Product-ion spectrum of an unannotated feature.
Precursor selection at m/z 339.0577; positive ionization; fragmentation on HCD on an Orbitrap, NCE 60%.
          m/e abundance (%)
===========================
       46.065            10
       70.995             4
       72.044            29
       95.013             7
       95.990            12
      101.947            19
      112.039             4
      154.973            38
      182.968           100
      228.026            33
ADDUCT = [M+H]+
FORMULA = C13H14N4O3S2
RDBE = 9
SMILES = c1(NC(=S)NC(=O)c2ccco2)nc(C)c(C(=O)N(C)C)s1
